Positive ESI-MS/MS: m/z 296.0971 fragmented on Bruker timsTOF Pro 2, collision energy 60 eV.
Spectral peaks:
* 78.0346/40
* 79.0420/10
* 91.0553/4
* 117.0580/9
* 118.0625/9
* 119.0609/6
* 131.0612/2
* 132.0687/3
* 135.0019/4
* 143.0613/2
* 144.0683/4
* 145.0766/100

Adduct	[M+H]+
Formula	C15H13N5S
Smiles	c1ccn2cc(CCNc3ncnc4sccc34)nc2c1
